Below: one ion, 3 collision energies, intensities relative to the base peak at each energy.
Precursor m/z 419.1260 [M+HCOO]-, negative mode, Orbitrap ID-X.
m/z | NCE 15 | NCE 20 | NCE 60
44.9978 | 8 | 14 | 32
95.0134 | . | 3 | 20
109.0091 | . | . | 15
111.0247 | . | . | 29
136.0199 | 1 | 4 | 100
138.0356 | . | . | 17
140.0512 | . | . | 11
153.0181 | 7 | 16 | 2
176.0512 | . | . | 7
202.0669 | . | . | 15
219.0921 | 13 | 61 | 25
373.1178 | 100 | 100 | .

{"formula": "C19H19FN2O5", "smiles": "O=c1cc(CO)oc(CN2CCC(c3noc4cc(F)ccc34)CC2)c1O"}
